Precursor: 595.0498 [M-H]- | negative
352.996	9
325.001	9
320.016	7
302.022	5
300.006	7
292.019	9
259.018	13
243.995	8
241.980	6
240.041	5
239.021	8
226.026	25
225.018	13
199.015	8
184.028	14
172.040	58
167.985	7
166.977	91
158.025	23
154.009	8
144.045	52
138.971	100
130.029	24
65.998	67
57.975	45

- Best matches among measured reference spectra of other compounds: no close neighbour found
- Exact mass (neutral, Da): 596.0565
- Composition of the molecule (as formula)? C23H13F9N4O3S
- What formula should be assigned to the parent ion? C23H12F9N4O3S-
- Formula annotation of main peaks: 172.040 C10H6NO2-; 167.985 C3HF3N3S-; 144.045 C9H6NO-
- What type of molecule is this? Phenylpropanoids and polyketides > Cinnamic acids and derivatives > Cinnamic acid amides
- Structure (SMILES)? COc1cc(C=C(C#N)C(=O)Nc2nnc(C(F)(F)F)s2)ccc1OCc1ccc(C(F)(F)F)cc1C(F)(F)F
- Instrument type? Orbitrap ID-X
- CE: NCE 60%
